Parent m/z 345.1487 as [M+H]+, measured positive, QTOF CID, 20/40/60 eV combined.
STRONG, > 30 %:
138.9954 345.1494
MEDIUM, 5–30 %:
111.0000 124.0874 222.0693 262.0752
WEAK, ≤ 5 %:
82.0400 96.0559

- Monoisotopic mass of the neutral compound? 344.1404
- Which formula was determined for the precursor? C18H22ClN4O+
- Product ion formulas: 222.0693 C12H13ClNO+, 138.9954 C7H4ClO+, 124.0874 C6H10N3+, 111.0000 C6H4Cl+
- Note: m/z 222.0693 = C12H13ClNO+
- Proposed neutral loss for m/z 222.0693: C6H9N3
- Elemental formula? C18H21ClN4O
- What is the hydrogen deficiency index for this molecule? 10
- Can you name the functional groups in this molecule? amide, benzene ring, piperidine, aryl chloride
- Compound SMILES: O=C(c1ccccc1Cl)N1CCCCC1c1nnc2n1CCCC2
